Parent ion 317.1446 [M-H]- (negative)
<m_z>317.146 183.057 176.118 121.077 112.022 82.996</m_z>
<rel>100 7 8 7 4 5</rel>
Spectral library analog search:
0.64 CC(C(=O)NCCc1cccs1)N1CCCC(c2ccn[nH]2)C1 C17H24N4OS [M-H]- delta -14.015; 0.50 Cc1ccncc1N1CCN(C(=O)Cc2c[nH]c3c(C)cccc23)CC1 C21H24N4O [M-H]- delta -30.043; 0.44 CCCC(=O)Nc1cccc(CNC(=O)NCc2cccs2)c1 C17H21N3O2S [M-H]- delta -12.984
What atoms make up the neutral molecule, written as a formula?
C16H22N4OS
Fragment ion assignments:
176.118 C10H14N3-; 121.077 C7H9N2-; 112.022 C5H6NS-; 82.996 C4H3S-
IHD?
8
Top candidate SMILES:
CC(C(=O)NCc1cccs1)N1CCCC(c2ccn[nH]2)C1
Name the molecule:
2-[3-(1H-pyrazol-5-yl)piperidin-1-yl]-N-[(thiophen-2-yl)methyl]propanamide
Instrument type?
Bruker timsTOF Pro 2
CE:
20/40/60 eV combined
Collision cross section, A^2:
183.5
